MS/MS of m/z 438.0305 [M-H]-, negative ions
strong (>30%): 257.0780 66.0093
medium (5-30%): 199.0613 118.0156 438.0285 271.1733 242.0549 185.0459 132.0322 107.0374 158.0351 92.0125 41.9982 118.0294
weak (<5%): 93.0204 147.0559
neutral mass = 439.0392
formula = C18H14BrN7O2
groups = methoxy, aniline nitrogen, benzene ring, aryl bromide
smiles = COc1ccccc1Nc1nc2nonc2nc1NN=Cc1ccc(Br)cc1
instrument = Orbitrap ID-X, MSn scans merged into one pseudo-MS2
collision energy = NCE 20/30/40/60 merged
